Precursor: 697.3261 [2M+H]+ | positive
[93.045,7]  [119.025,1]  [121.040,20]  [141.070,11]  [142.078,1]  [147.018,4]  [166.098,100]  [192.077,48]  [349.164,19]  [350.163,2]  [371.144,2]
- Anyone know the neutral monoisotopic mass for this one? 348.1586
- Molecular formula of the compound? C20H20N4O2
- Major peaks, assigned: 192.077 C9H10N3O2+, 166.098 C8H12N3O+, 121.040 C6H5N2O+
- Substructure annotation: amide; urea; benzene ring; pyridine
- Structural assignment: CN(C)C(=O)c1cc(NC(=O)NCc2ccc3ccccc3c2)ccn1
- Which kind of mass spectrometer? Bruker timsTOF Pro 2
- Which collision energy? 60 eV
- CCS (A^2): 255.4
